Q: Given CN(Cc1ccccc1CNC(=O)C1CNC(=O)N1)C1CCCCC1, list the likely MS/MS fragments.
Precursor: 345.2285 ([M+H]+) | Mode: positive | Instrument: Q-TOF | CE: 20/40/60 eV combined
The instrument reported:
m/z (Th);abundance;Ion
85.0400;6;C3H5N2O+
91.0548;2;C7H7+
93.0701;3;C7H9+
105.0702;5;C8H9+
117.0641;3;
118.0655;3;C8H8N+
120.0814;17;C8H10N+
130.0658;5;C9H8N+
132.0815;17;C9H10N+
146.0607;3;C9H8NO+
187.0874;5;C11H11N2O+
203.0823;39;C11H11N2O2+
232.1089;6;C12H14N3O2+
263.1514;4;C13H19N4O2+
345.2305;100;C19H29N4O2+
CCS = 186.7
